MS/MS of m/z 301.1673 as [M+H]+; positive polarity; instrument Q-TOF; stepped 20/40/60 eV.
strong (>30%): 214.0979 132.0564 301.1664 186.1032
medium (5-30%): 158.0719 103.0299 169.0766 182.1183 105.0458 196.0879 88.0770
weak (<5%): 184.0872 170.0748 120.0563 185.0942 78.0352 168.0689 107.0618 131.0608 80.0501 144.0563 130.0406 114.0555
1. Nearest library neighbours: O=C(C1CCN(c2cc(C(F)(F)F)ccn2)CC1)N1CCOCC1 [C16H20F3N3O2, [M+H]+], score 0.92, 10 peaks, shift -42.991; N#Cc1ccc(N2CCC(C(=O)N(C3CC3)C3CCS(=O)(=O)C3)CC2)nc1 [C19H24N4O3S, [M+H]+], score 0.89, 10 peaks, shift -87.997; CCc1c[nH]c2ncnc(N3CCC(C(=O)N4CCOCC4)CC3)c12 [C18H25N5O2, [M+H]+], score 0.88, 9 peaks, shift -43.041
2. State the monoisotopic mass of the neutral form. 300.1586
3. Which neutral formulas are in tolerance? C10H26Cl2N6 (+1.4 ppm), C15H25ClN2O2 (-1.4 ppm), C16H20N4O2 (+4.7 ppm), C13H24ClF3N2 (+6.7 ppm), C11H18F2N8 (-7.4 ppm); 25 CHNOPSFCl formulas within 10 ppm
4. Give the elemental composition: C16H20N4O2
5. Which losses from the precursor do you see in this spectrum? C4H9NO (morpholine) to 214.0979
6. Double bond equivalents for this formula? 9
7. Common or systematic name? 2-[4-(morpholine-4-carbonyl)piperidin-1-yl]pyridine-3-carbonitrile
8. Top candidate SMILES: N#Cc1cccnc1N1CCC(C(=O)N2CCOCC2)CC1
